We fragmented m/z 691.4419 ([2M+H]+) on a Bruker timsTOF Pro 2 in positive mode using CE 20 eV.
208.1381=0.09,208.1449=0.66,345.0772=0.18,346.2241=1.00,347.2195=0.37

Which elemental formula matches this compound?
C18H27N5O2
For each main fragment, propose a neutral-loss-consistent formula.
346.2241 C18H28N5O2+; 208.1449 C11H18N3O+
Degrees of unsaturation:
8
Candidate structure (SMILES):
CCN1C(=O)CCC(CNC(C)c2cc(C)on2)C1c1cnn(C)c1
